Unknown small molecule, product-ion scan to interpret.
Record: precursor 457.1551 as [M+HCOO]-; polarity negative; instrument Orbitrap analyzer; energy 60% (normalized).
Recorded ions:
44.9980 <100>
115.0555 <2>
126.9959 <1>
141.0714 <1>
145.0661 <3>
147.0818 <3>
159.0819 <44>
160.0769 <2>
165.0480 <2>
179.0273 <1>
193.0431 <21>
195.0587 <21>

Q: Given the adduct [M+HCOO]-, what is the neutral mass? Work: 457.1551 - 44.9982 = 412.1569 Da.
Accurate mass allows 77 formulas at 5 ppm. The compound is C23H25ClN2O3 (+3.7 ppm, 12 rings plus double bonds).
Observed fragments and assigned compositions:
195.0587 C11H12ClO-, loss of C13H14N2O4
193.0431 C11H10ClO-, loss of C13H16N2O4
159.0819 C11H11O-, loss of C13H15ClN2O4
147.0818 C10H11O-, loss of C14H15ClN2O4
These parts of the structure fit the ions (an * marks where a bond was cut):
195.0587 *C1(c2ccc(Cl)cc2)CCOCC1
193.0431 *C1(c2ccc(Cl)cc2)CCOCC1
159.0819 *c1ccc(C2(*)CCOCC2)cc1
Our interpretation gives N-{[4-(4-chlorophenyl)oxan-4-yl]methyl}-1-methyl-2-oxo-1,2,3,4-tetrahydroquinoline-6-carboxamide (C23H25ClN2O3): CN1C(=O)CCc2cc(C(=O)NCC3(c4ccc(Cl)cc4)CCOCC3)ccc21
